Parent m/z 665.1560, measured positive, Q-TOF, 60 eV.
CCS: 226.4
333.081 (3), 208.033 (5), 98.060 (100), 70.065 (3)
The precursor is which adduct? [2M+H]+
Anyone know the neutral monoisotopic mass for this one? 332.0739
Write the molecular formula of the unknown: C14H15ClF2N2O3
Which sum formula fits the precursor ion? C28H31Cl2F4N4O6+
Annotate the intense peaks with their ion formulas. 208.033 C8H9ClF2NO+, 98.060 C5H8NO+
Candidate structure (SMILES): O=C1CCCC(C(=O)Nc2cccc(Cl)c2OCC(F)F)N1
